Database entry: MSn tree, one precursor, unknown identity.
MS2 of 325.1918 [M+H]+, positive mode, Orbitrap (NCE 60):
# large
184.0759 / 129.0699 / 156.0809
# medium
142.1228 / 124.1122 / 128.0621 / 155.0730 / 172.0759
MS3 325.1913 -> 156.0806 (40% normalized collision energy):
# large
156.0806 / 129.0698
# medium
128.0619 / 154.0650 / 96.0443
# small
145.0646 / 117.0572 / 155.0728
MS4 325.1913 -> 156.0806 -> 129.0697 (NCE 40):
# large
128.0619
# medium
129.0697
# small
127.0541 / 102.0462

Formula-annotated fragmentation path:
C20H25N2O2+ -(C9H15NO2)-> C11H10N+ -(CHN)-> C10H9+
1. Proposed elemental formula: C20H24N2O2
2. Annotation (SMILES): CCC1(CO)CCN(C(=O)c2cncc(-c3ccccc3)c2)CC1
